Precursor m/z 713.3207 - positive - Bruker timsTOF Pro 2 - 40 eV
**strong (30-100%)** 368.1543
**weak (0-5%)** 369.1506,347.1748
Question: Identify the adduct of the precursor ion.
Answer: [2M+Na]+
Question: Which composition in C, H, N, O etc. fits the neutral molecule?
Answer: C19H21F2N3O
Question: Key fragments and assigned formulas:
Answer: 368.1543 C19H21F2N3NaO+
Question: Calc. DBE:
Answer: 10
